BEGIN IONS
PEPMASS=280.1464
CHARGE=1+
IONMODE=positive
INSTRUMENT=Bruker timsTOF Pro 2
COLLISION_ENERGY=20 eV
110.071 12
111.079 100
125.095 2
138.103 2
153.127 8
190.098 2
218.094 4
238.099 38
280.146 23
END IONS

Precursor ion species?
[M+H]+
Neutral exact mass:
279.1383
Composition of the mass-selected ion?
C14H19FN3O2+
Which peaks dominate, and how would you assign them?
238.099 C11H13FN3O2+, 218.094 C11H12N3O2+, 110.071 C5H8N3+
Which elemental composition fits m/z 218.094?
C11H12N3O2+
What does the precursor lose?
C3H6 (propene) to 238.099
Molecular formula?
C14H18FN3O2
2D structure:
Cc1nnc(COc2ccc(F)cc2OC(C)C)n1C
Common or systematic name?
3-{[4-fluoro-2-(propan-2-yloxy)phenoxy]methyl}-4,5-dimethyl-4H-1,2,4-triazole
